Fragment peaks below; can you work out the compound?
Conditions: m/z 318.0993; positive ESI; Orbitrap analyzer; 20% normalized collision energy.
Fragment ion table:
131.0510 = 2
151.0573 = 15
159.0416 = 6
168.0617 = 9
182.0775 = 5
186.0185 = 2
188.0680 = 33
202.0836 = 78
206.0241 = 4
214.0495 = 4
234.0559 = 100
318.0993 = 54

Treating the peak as [M+H]+ leaves a neutral of 318.0993 - 1.0073 = 317.0920 Da.
There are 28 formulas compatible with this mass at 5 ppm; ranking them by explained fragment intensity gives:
C12H14F3N5S -0.6 ppm, 100%
C9H15F4N5OS -4.2 ppm, 96%
C13H19NO6S -4.1 ppm, 89%
C11H21F2NO3S2 -3.4 ppm, 83%
C14H15ClF3N3 +4.3 ppm, 51%
Most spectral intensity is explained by C12H14F3N5S; it sits at -0.6 ppm with RDBE 7.
Going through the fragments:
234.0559 C10H11F3NS+, loss of C2H4N4
202.0836 C10H11F3N+, loss of C2H4N4S
188.0680 C9H9F3N+, loss of C3H6N4S
168.0617 C9H8F2N+, loss of C3H7FN4S
151.0573 C9H11S+, loss of C3H4F3N5
Here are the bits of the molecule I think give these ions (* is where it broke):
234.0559 *SCCNCc1ccccc1C(F)(F)F
202.0836 *CCNCc1ccccc1C(F)(F)F
188.0680 *CNCc1ccccc1C(F)(F)F
Assigned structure Cn1nnnc1SCCNCc1ccccc1C(F)(F)F; molecular formula C12H14F3N5S.
